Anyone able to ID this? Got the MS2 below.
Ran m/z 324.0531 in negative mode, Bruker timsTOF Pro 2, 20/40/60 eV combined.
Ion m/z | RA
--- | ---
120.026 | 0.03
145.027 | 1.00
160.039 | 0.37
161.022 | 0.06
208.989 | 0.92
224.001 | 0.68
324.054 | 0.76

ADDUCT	[M-H]-
FORMULA	C12H14F3NO4S
SMILES	c1ccc(C(F)(F)F)cc1S(=O)(=O)NC(C(=O)O)C(C)C
